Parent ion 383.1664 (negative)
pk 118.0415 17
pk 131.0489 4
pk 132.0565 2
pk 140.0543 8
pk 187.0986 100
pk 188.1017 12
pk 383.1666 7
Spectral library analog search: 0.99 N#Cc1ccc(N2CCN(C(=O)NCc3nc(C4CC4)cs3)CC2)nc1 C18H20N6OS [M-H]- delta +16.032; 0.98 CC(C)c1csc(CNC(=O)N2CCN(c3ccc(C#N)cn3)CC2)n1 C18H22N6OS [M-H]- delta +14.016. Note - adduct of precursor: [M-H]-. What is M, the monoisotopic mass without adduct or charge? 384.1732. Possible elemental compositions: C19H24N6OS (+1.2 ppm), C18H35Cl2O2P (-3.9 ppm), C11H20F4N10O (-5.4 ppm), C16H30FO7P (+6.1 ppm), C21H33ClS2 (+6.4 ppm); 89 CHNOPSFCl formulas within 10 ppm. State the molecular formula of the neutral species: C19H24N6OS. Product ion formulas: 187.0986 C10H11N4-, 140.0543 C7H10NS-, 118.0415 C6H4N3-. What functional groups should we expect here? nitrile, urea, pyridine, piperazine, thiazole. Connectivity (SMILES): c1(C(C)(C)C)csc(CNC(=O)N2CCN(c3ccc(C#N)cn3)CC2)n1. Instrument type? Bruker timsTOF Pro 2. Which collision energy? 20/40/60 eV combined. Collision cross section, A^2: 208.2.
